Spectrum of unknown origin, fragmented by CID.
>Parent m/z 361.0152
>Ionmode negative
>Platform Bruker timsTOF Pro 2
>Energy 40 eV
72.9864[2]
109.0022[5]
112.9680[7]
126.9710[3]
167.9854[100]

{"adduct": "[M-H]-", "formula": "C13H10ClF3N4OS", "smiles": "O=C(Nc1nnc(C(F)(F)F)s1)NC1CCc2cc(Cl)ccc21", "name": "1-(5-chloro-2,3-dihydro-1H-inden-1-yl)-3-[5-(trifluoromethyl)-1,3,4-thiadiazol-2-yl]urea"}
